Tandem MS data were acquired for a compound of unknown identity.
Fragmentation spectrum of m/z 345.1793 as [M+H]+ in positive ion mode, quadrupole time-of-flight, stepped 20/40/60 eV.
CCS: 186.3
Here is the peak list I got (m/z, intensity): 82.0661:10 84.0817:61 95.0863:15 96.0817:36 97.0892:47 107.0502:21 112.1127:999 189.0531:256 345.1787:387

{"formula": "C17H23F3N2O2", "smiles": "CC1(C)CCCNC1C(=O)NCc1ccc(OCC(F)(F)F)cc1"}
